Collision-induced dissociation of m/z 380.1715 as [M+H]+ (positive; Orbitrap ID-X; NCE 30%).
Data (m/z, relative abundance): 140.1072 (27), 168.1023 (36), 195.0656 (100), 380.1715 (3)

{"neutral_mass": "379.1631", "formula": "C19H25NO7", "smiles": "COc1cc(C(=O)OC2(C(=O)O)CC3CCC(C2)N3C)cc(OC)c1OC"}
